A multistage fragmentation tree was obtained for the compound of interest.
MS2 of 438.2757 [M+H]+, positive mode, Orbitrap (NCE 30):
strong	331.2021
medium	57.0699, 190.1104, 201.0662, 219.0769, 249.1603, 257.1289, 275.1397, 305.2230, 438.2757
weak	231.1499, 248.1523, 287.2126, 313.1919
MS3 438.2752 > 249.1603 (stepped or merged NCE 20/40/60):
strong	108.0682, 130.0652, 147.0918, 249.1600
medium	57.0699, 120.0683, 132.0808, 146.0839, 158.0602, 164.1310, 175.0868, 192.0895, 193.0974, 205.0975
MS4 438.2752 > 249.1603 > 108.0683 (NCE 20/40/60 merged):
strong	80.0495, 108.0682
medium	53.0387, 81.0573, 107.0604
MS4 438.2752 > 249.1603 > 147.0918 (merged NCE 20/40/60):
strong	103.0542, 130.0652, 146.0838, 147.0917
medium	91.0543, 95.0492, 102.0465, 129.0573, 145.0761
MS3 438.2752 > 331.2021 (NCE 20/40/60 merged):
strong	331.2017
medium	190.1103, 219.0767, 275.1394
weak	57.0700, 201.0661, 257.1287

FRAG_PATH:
C26H36N3O3+ -(C12H15NO)-> C14H21N2O2+ -(C8H13O2)-> C6H8N2+
C26H36N3O3+ -(C7H9N)-> C19H27N2O3+
Q: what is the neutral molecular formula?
C26H35N3O3
Structure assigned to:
IDO-IN-4
Please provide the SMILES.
Cc1ccc(NC(=O)Nc2cc(C3CC3C(=O)O)ccc2N(CC(C)C)CC(C)C)cc1
